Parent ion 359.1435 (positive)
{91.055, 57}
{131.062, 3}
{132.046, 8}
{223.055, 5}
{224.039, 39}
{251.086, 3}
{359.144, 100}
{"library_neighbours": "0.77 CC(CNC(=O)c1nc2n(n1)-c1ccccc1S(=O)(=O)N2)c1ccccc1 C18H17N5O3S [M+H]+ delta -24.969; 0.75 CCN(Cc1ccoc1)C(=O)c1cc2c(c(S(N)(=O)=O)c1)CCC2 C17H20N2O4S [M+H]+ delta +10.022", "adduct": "[M+H]+", "neutral_mass": "358.1351", "formula": "C19H22N2O3S", "precursor_ion": "C19H23N2O3S+", "rdbe": "10", "smiles": "CCN(Cc1ccccc1)C(=O)c1ccc(N2CCCS2(=O)=O)cc1", "name": "N-benzyl-4-(1,1-dioxo-1lambda6,2-thiazolidin-2-yl)-N-ethylbenzamide", "instrument": "Bruker timsTOF Pro 2", "collision_energy": "20/40/60 eV combined", "ccs": "189.6"}
